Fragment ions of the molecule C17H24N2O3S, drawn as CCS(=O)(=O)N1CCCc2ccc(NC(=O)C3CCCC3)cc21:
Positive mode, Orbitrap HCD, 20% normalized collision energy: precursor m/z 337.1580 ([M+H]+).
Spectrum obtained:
strong (>30%): 337.158 [C17H25N2O3S+]
medium (5-30%): 243.149 [C15H19N2O+] 244.157 [C15H20N2O+]
weak (<5%): 241.100 [C11H17N2O2S+]
